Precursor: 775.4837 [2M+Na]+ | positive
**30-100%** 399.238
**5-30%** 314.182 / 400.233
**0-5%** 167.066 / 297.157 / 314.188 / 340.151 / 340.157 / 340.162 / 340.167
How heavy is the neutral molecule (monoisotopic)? 376.2474. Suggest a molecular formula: C20H32N4O3. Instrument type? Bruker timsTOF Pro 2. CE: 60 eV. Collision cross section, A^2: 279.8.
